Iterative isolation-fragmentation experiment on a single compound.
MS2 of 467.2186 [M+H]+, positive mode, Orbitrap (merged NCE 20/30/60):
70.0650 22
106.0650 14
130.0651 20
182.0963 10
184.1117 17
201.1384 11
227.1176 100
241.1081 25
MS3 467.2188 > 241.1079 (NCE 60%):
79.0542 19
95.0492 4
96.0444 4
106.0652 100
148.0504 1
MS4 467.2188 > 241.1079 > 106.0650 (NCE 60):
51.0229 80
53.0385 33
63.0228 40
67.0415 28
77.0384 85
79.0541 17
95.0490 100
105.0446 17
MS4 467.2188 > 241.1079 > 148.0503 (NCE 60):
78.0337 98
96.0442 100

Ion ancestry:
C27H27N6O2+ -(C14H14N2O)-> C13H13N4O+ -(C6H5N3O)-> C7H8N+
C27H27N6O2+ -(C14H14N2O)-> C13H13N4O+ -(C6H7N)-> C7H6N3O+
Formula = C27H26N6O2
Smiles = O=C(Nc1cccc(Cn2nc3ccccn3c2=O)c1)N1CCCC(c2cc3ccccc3[nH]2)C1
